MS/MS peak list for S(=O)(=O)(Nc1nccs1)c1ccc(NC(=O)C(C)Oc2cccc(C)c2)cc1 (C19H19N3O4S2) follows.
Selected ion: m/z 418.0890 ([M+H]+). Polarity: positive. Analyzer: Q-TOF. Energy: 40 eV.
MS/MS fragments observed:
strong (>30%): 119.0732 135.0810 146.0607 147.0684 226.1236
medium (5-30%): 91.0543 100.0091 101.0168 116.0500 117.0575 118.0655 211.0995
CCS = 210.6
